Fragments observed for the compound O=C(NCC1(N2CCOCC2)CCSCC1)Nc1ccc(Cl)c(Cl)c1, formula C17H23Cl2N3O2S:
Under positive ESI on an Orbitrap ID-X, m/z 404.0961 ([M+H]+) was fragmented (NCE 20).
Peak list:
88.0752,33.8; 113.0414,6.4; 130.0679,17.2; 156.0472,2.1; 161.9867,7.3; 217.1364,2.9;
317.0273,74.4; 404.0956,100.0
